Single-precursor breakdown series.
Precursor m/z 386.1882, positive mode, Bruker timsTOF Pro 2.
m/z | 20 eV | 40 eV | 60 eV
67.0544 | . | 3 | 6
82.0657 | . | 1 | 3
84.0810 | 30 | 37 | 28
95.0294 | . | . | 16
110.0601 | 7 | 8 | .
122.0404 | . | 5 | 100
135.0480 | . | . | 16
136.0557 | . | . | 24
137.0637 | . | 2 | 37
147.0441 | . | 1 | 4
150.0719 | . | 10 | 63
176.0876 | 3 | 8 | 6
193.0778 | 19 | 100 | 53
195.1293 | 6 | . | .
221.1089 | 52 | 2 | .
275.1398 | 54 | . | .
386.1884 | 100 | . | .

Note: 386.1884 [C21H25FN3O3+] is the top peak at low CE, replaced by 122.0404 [C7H5FN+] once the energy is high.
{"adduct": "[M+H]+", "fragments": "275.1398 C15H19N2O3+; 221.1089 C12H14FN2O+; 193.0778 C10H10FN2O+; 150.0719 C9H9FN+; 137.0637 C8H8FN+; 136.0557 C8H7FN+; 135.0480 C8H6FN+; 122.0404 C7H5FN+", "formula": "C21H24FN3O3", "smiles": "O=C(NCC1COc2ccccc2O1)N1CCC(Nc2ccc(F)cc2)CC1", "name": "N-[(2,3-dihydro-1,4-benzodioxin-2-yl)methyl]-4-[(4-fluorophenyl)amino]piperidine-1-carboxamide"}
